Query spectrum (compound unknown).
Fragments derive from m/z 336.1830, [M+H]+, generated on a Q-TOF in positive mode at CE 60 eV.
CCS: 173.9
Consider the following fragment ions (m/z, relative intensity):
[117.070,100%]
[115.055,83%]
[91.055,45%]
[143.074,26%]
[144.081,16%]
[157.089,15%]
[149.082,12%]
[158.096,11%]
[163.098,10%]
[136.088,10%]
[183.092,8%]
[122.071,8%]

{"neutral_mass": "335.1746", "precursor_ion": "C19H22N5O+", "fragments": "183.092 C12H11N2+, 163.098 C8H11N4+, 149.082 C7H9N4+, 144.081 C10H10N+, 143.074 C10H9N+, 136.088 C7H10N3+, 122.071 C6H8N3+, 91.055 C7H7+", "formula": "C19H21N5O", "rdbe": "12", "groups": "tertiary amine, benzene ring", "smiles": "Cc1ccc(-c2nc(CN3CCn4c(nnc4C4CC4)C3)co2)cc1"}
